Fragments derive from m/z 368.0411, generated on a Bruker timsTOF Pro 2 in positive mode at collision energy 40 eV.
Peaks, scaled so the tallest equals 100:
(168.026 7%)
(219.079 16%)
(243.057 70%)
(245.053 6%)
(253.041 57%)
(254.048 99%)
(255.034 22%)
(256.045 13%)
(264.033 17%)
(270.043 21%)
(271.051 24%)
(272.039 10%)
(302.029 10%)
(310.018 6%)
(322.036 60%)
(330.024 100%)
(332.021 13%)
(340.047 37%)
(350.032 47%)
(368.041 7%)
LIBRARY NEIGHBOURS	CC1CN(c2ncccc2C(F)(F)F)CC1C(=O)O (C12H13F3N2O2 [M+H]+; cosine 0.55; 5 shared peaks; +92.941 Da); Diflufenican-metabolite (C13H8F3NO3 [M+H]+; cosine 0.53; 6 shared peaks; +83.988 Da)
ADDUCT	[M+H]+
NEUTRAL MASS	367.0335
FORMULA	C16H9ClF3N3O2
RDBE	12
SMILES	O=C(Nc1cc(Cl)ccc1-c1nc2ccccc2nc1O)C(F)(F)F
